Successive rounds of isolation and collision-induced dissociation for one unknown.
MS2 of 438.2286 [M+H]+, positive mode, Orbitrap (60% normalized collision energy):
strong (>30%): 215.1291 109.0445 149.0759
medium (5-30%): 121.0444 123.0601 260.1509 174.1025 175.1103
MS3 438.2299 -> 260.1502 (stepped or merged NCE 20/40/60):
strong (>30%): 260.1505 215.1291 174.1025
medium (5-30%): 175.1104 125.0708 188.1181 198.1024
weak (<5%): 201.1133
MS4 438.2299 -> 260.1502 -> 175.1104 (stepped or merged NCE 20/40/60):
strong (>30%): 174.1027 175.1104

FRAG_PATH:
C24H29FN5O2+ -(C11H11FO)-> C13H18N5O+
{"formula": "C24H28FN5O2", "smiles": "Cc1cc(C)nc(-n2nc(C)c(CC(=O)NC3(c4ccc(F)cc4)CCOCC3)c2C)n1"}
